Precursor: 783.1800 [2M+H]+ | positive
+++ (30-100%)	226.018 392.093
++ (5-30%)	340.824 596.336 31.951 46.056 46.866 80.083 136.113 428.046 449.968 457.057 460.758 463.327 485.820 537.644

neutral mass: 391.0854
formula: C19H19Cl2N3O2
rdbe: 11
smiles: CCc1cc(C(=O)NCCc2c(C)[nH]c3c(Cl)ccc(Cl)c23)cc(=O)[nH]1
instrument: Bruker timsTOF Pro 2
collision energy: 60 eV
ccs: 244.4
